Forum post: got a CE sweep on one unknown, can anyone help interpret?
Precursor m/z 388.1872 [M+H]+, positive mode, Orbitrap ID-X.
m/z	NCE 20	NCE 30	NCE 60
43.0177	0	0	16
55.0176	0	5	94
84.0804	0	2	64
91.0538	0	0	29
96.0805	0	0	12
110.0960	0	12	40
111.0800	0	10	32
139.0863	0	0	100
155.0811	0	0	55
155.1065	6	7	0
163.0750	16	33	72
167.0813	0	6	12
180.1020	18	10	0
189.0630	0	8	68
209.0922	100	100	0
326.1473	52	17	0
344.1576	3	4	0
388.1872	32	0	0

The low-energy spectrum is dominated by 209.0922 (C10H13N2O3+), the high-energy spectrum by 139.0863 (C7H11N2O+).
FRAGMENTS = 209.0922 C10H13N2O3+; 180.1020 C10H14NO2+; 167.0813 C8H11N2O2+; 163.0750 C10H11O2+; 155.0811 C7H11N2O2+; 139.0863 C7H11N2O+; 110.0960 C7H12N+; 96.0805 C6H10N+
FORMULA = C20H25N3O5
SMILES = O1CCOc2ccc(CCNC(=O)CCN3C(=O)NC4(CCCC4)C3=O)cc21
